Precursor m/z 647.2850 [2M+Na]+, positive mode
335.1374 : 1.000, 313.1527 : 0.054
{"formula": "C18H20N2O3", "instrument": "Bruker timsTOF Pro 2", "collision_energy": "stepped 20/40/60 eV", "ccs": "241.2"}
